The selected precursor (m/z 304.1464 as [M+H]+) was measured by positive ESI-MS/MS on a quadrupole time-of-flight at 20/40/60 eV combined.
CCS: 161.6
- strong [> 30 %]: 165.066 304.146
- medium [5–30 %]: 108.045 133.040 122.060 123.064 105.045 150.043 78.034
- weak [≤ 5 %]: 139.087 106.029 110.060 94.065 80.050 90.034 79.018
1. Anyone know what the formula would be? C16H18FN3O2
2. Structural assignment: COc1ccc(CNC(=O)NCCc2ccc(F)cc2)cn1
